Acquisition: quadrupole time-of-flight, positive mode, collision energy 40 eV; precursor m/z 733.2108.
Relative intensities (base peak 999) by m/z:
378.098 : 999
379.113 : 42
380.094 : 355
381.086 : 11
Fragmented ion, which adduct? [2M+Na]+
From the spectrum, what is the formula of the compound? C16H19ClFN3O3
Degree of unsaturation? 8
